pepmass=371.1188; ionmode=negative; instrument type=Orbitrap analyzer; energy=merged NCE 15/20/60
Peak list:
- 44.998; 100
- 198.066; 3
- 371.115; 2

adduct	[M+HCOO]-
neutral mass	326.1201
candidate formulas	C17H18N4OS (+1.4 ppm), C12H22O10 (-2.1 ppm), C16H20ClFN2O2 (+2.6 ppm), C22H15FN2 (-4.1 ppm); 24 CHNOPSFCl formulas within 5 ppm
formula	C17H18N4OS
smiles	CCC(C(=O)NCc1cn(-c2cccs2)nn1)c1ccccc1
